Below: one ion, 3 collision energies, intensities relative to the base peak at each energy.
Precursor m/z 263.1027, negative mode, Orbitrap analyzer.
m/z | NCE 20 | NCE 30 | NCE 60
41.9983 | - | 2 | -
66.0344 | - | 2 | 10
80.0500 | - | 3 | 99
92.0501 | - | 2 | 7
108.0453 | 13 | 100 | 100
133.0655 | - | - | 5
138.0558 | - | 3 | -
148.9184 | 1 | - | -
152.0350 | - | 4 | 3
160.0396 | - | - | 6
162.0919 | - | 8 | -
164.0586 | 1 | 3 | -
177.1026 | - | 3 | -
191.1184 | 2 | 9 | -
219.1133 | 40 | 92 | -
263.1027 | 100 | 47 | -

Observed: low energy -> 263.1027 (C13H15N2O4-) base peak; high energy -> 108.0453 (C6H6NO-) base peak.
Question: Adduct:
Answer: [M-H]-
Question: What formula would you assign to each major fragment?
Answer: 219.1133 C12H15N2O2-, 108.0453 C6H6NO-, 80.0500 C5H6N-, 66.0344 C4H4N-
Question: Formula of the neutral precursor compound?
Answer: C13H16N2O4
Question: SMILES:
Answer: Cn1ccc(C(=O)N2CCC(C(=O)O)CC2)cc1=O
